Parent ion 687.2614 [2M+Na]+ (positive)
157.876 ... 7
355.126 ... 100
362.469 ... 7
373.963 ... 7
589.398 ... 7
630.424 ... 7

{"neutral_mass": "332.1348", "formula": "C15H19F3N2O3", "instrument": "Bruker timsTOF Pro 2", "collision_energy": "40 eV", "ccs": "276.4"}
